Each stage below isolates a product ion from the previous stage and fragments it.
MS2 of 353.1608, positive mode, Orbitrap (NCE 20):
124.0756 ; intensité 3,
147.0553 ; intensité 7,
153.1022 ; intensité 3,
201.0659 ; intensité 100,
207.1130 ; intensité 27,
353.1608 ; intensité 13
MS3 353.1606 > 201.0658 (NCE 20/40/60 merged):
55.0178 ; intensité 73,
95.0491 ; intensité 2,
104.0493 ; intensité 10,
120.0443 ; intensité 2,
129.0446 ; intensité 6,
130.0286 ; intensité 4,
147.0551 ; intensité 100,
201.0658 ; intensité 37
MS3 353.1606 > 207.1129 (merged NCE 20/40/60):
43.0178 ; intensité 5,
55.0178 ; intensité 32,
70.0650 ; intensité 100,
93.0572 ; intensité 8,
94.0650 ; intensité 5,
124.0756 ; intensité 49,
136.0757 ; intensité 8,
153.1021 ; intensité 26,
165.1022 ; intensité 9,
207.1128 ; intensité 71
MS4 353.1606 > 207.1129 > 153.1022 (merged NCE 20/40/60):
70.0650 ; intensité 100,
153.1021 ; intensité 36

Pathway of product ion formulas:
C19H21N4O3+ -(C8H12N2O)-> C11H9N2O2+
C19H21N4O3+ -(C8H6N2O)-> C11H15N2O2+ -(C3H2O)-> C8H13N2O+
- What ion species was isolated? [M+H]+
- Formula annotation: C19H20N4O3
- Name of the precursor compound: 3-{3-[2-(5-methyl-1,2-oxazol-3-yl)pyrrolidin-1-yl]-3-oxopropyl}-3,4-dihydroquinazolin-4-one
- In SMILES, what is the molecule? Cc1cc(C2CCCN2C(=O)CCn2cnc3ccccc3c2=O)no1
